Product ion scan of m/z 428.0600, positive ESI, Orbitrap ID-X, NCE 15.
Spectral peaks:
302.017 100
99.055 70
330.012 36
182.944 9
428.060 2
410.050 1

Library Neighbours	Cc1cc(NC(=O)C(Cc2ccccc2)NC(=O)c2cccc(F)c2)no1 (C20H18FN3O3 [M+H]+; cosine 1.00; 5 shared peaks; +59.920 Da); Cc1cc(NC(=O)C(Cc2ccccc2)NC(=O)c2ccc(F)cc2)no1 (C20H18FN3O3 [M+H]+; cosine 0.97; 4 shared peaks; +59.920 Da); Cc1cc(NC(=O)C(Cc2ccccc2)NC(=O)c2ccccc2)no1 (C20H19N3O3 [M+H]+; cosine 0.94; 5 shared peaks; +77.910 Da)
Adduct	[M+H]+
Formula	C20H18BrN3O3
Smiles	Cc1cc(NC(=O)C(Cc2ccccc2)NC(=O)c2cccc(Br)c2)no1
